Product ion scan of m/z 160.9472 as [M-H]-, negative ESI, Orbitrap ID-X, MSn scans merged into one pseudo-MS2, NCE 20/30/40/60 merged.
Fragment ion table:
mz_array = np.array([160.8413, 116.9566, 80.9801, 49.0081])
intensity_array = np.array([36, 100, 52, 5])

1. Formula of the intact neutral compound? C5H3ClO2S
2. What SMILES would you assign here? Clc1ccc(C(=O)O)s1
